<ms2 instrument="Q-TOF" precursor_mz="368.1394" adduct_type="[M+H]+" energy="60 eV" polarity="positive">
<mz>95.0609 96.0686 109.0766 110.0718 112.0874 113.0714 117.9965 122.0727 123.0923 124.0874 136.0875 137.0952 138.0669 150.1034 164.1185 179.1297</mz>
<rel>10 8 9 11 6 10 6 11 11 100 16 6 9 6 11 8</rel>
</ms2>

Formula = C15H21N5O4S
Smiles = Cc1cc(N2CCCC(NS(=O)(=O)c3c(C)noc3C)C2=O)n(C)n1
